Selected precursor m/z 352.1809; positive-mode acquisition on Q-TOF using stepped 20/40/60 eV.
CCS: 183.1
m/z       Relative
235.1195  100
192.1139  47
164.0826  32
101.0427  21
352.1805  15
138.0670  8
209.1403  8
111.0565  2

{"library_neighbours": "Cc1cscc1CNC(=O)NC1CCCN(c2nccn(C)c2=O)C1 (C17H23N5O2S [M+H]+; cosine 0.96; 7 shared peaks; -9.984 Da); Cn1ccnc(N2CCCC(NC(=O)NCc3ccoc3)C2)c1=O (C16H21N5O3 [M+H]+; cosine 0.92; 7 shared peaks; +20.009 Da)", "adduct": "[M+H]+", "candidate_formulas": "C16H25N5O2S (+2.1 ppm), C21H22FN3O (-3.0 ppm), C19H27FNO2P (-7.7 ppm); 42 CHNOPSFCl formulas within 10 ppm", "formula": "C16H25N5O2S", "smiles": "Cn1ccnc(N2CCCC(NC(=O)NCC3CCCS3)C2)c1=O", "name": "1-[1-(4-methyl-3-oxo-3,4-dihydropyrazin-2-yl)piperidin-3-yl]-3-[(thiolan-2-yl)methyl]urea"}
